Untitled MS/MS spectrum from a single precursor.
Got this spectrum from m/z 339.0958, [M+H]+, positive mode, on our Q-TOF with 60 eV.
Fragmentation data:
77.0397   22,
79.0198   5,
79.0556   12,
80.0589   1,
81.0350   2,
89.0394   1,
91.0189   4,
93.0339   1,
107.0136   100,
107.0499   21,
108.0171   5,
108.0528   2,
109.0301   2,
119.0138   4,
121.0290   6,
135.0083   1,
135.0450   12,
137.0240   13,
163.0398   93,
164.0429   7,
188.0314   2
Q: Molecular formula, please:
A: C16H13F3N2O3
Q: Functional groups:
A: amide, benzene ring, pyridine, trifluoromethyl
Q: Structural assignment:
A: O=C(c1cccc2c1OCCO2)N(CC(F)(F)F)c1ccccn1
Q: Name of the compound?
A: N-(pyridin-2-yl)-N-(2,2,2-trifluoroethyl)-2,3-dihydro-1,4-benzodioxine-5-carboxamide
